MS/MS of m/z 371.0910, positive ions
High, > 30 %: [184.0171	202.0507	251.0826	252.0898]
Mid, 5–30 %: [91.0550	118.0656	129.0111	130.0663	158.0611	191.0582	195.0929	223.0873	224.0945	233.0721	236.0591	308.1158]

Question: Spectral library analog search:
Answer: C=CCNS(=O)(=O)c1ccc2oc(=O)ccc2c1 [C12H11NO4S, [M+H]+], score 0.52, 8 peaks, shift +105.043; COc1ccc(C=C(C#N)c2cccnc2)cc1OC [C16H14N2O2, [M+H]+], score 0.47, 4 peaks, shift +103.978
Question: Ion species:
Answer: [M+H]+
Question: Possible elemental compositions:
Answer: C18H15ClN4O3 (+1.2 ppm), C13H23O8PS (-3.8 ppm), C16H19FN2O3S2 (+4.4 ppm), C13H17F3N2O5S (+7.3 ppm), C12H14N6O8 (-9.7 ppm); 162 CHNOPSFCl formulas within 10 ppm
Question: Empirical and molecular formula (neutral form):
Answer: C18H15ClN4O3
Question: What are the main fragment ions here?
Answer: 129.0111 C6H6ClO+; 91.0550 C7H7+
Question: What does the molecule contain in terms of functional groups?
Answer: amide; benzene ring; aryl chloride
Question: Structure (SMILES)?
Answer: Cc1cccc(-n2cc(C(=O)Nc3cc4c(cc3Cl)OCCO4)nn2)c1
Question: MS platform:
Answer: Bruker timsTOF Pro 2
Question: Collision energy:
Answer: 40 eV
Question: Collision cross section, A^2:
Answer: 185.6
